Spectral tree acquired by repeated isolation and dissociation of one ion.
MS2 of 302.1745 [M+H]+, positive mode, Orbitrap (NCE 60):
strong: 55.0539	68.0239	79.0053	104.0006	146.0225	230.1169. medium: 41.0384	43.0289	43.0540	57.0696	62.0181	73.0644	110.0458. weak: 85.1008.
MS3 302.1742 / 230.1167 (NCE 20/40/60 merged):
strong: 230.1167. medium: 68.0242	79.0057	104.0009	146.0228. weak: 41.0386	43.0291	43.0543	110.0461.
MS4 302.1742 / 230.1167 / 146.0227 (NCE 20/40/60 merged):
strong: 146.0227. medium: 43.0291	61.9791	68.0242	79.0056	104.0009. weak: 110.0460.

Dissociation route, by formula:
C13H25ClN5O+, minus C4H8O gives C9H17ClN5+, minus C6H12 gives C3H5ClN5+
State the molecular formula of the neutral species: C13H24ClN5O. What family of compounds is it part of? Organoheterocyclic compounds > Triazines > Aminotriazines. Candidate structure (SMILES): CCCCCCNc1nc(Cl)nc(NC(C)(C)CO)n1.
